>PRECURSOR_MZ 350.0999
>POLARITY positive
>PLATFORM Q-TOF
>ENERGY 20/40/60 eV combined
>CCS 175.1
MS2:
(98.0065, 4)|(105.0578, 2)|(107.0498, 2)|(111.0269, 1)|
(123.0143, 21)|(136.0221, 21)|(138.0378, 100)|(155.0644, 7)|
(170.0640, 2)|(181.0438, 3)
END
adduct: [M+H]+
formula: C16H19N3O2S2
smiles: CS(=O)c1ccc(CNC(=O)NC(c2nccs2)C2CC2)cc1
